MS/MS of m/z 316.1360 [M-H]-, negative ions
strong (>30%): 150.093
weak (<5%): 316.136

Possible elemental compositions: C10H22ClF2N5O2 (+0.8 ppm), C18H20FNO3 (+1.7 ppm), C14H19N7S (+3.2 ppm), C21H19NO2 (+5.4 ppm), C9H25FN5O2PS (-5.6 ppm); 37 CHNOPSFCl formulas within 10 ppm. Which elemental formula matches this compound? C18H20FNO3. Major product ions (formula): 150.093 C9H12NO-. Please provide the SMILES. O=C(O)C(CNC(=O)C1CC2C=CC1CC2)c1ccc(F)cc1. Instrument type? Bruker timsTOF Pro 2. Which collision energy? stepped 20/40/60 eV. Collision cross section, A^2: 178.2.
